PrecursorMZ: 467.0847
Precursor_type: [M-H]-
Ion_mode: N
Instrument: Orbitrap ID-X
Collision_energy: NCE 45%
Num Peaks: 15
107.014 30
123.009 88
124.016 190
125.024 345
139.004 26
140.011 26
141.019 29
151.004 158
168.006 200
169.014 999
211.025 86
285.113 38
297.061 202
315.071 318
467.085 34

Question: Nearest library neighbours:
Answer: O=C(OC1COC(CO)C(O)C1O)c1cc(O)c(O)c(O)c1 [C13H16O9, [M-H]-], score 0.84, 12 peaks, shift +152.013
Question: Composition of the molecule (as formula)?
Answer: C20H20O13
Question: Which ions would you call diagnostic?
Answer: 169.014 = gallate
Question: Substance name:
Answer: Ginnalin a
Question: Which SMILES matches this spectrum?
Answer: O=C(OCC1OCC(OC(=O)c2cc(O)c(O)c(O)c2)C(O)C1O)c1cc(O)c(O)c(O)c1
Question: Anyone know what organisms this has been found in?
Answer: Acer rubrum, Acer tataricum, among others
